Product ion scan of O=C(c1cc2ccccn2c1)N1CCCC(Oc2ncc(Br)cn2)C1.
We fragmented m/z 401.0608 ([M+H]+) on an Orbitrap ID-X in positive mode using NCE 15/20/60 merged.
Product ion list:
msms = [
    (116.0491,76,"C8H6N+"),
    (134.0598,31,"C8H8NO+"),
    (144.0441,1000,"C9H6NO+"),
    (227.1179,752,"C14H15N2O+"),
    (401.0608,83,"C18H18BrN4O2+")
]
